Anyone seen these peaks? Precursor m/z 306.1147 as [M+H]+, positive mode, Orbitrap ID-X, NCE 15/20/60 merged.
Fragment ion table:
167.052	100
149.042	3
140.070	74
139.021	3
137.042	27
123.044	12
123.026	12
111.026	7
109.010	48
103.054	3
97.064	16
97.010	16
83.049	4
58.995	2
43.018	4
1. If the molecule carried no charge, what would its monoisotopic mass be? 305.1086
2. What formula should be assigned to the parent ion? C16H20NO3S+
3. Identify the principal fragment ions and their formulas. 167.052 C9H11OS+; 140.070 C7H10NO2+; 137.042 C8H9S+; 109.010 C6H5S+; 97.064 C6H9O+
4. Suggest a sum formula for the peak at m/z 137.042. C8H9S+
5. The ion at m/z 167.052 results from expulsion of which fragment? C7H9NO2
6. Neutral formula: C16H19NO3S
7. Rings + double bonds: 8
8. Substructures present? amide; furan; thiophene
9. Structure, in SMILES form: Cc1cc(C(=O)NC2(c3cccs3)CCOCC2)c(C)o1
